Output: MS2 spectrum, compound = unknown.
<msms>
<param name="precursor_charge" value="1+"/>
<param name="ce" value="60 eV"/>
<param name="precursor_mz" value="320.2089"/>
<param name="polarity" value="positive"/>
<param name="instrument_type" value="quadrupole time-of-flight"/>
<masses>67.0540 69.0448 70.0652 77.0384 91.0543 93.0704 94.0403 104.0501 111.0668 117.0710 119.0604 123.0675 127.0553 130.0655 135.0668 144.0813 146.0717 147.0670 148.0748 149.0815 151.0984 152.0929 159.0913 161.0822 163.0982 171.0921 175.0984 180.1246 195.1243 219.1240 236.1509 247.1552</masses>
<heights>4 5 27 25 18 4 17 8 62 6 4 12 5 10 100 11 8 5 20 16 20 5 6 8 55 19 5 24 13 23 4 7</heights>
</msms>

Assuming [M+H]+, subtracting the adduct gives 320.2089 - 1.0073 = 319.2016 Da for the neutral.
Within 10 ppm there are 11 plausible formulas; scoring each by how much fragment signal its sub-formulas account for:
C16H25N5O2 +2.5 ppm, 100%
C15H29NO6 +6.7 ppm, 58%
C11H23F2N9 -8.8 ppm, 52%
Discriminating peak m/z 119.0604: C16H25N5O2 explains as C7H7N2+; C15H29NO6 has no candidate.
Assigned: C16H25N5O2; ppm error +2.5; rings + double bonds 7.
Given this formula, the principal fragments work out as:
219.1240 C11H15N4O+, loss of C5H11NO
180.1246 C8H14N5+, loss of C8H12O2
163.0982 C8H11N4+, loss of C8H15NO2
151.0984 C7H11N4+, loss of C9H15NO2
135.0668 C6H7N4+, loss of C10H19NO2
111.0668 C4H7N4+, loss of C12H19NO2
70.0652 C4H8N+, loss of C12H18N4O2; pyrrolinium (proline/pyrrolidine immonium)
Substructures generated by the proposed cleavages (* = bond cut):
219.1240 *c1ccnc(NC2CCN(C(=O)CC)C2)n1
180.1246 *Nc1ccnc(NC2CCN(*)C2)n1
163.0982 *c1ccnc(NC2CCN(*)C2)n1
111.0668 *Nc1ccnc(N*)n1
It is 1-[3-({4-[(oxan-3-yl)amino]pyrimidin-2-yl}amino)pyrrolidin-1-yl]propan-1-one, C16H25N5O2; SMILES string CCC(=O)N1CCC(Nc2nccc(NC3CCCOC3)n2)C1.
Exact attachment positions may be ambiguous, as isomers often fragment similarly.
